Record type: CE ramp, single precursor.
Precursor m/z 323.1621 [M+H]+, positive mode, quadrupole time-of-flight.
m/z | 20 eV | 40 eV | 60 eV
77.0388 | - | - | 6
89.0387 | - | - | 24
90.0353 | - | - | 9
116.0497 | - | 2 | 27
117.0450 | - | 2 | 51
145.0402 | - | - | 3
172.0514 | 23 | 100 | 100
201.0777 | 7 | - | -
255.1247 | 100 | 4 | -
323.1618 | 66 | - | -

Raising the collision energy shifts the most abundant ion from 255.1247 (C14H15N4O+) to 172.0514 (C9H6N3O+).
1. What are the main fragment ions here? 255.1247 C14H15N4O+; 172.0514 C9H6N3O+; 117.0450 C7H5N2+; 116.0497 C8H6N+
2. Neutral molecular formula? C17H18N6O
3. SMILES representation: O=C(c1cnn(-c2ccccc2)n1)N1CCCC(n2cccn2)C1
